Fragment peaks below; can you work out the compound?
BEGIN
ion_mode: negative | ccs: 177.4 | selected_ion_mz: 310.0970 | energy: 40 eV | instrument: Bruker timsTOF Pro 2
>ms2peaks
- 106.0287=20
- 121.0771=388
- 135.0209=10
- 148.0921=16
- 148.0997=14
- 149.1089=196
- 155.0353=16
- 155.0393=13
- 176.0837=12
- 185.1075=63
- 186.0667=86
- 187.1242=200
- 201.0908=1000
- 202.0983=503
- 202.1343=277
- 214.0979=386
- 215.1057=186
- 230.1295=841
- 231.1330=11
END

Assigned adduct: [M-H]-. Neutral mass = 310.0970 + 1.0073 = 311.1043 Da.
41 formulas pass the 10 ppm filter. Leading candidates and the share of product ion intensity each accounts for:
C14H18ClN3O3 +2.0 ppm, 99%
C13H18N3O4P +2.5 ppm, 99%
C12H23ClNO4P -3.4 ppm, 99%
C8H16F2N7O2P -9.1 ppm, 99%
Equal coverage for C14H18ClN3O3 and C13H18N3O4P in the MS/MS; the formula we report is C14H18ClN3O3 (+2.0 ppm, RDBE 7).
Fragment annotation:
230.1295 C13H16N3O-, loss of CHClO2
214.0979 C12H12N3O-, loss of C2H5ClO2
202.1343 C12H16N3-, loss of C2HClO3
202.0983 C11H12N3O-, loss of C3H5ClO2
186.0667 C10H8N3O-, loss of C4H9ClO2
121.0771 C7H9N2-, loss of C7H8ClNO3
The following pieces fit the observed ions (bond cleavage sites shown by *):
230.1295 *c1cnc(C(C)C)nc1C(=O)NC1(*)CCCC1
121.0771 *c1cnc(C(C)C)nc1*
Hit: 1-[5-chloro-2-(propan-2-yl)pyrimidine-4-amido]cyclopentane-1-carboxylic acid, C14H18ClN3O3, CC(C)c1ncc(Cl)c(C(=O)NC2(C(=O)O)CCCC2)n1
